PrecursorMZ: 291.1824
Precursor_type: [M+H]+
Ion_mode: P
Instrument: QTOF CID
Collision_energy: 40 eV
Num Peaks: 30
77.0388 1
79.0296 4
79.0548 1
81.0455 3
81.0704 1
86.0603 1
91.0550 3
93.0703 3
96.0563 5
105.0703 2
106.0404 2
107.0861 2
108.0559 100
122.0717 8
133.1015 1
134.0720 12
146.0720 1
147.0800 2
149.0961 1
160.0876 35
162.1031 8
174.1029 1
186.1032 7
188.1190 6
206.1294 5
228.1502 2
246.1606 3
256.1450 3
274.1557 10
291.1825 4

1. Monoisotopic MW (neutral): 290.1743
2. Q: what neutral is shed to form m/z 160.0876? C6H13NO2
3. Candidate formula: C15H22N4O2
4. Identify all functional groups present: amide; aniline nitrogen; piperidine; pyrimidine
5. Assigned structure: NC(=O)C1CCOC1CC1CCN(c2ncccn2)CC1
